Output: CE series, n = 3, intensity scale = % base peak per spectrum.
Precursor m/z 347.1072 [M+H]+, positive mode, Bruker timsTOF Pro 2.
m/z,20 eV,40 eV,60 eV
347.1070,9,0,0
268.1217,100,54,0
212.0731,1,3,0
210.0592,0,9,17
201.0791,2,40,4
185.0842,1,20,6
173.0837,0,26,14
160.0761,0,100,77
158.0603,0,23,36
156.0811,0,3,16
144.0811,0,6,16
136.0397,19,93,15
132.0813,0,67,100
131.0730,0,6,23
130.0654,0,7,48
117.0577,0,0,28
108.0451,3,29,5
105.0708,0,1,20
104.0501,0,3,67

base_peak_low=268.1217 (C16H16N2O2+); base_peak_high=132.0813 (C9H10N+)
Formula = C17H18N2O4S
Name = 1-(3-cyclopropyl-1,2-oxazole-5-carbonyl)-8-methanesulfonyl-1,2,3,4-tetrahydroquinoline
Smiles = CS(=O)(=O)c1cccc2c1N(C(=O)c1cc(C3CC3)no1)CCC2
